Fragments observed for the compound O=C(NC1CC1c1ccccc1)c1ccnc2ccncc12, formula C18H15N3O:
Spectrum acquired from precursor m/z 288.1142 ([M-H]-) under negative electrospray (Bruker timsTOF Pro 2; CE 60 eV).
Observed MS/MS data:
mz,intensity
102.035,8
103.030,15
129.045,100
217.077,2
243.093,5
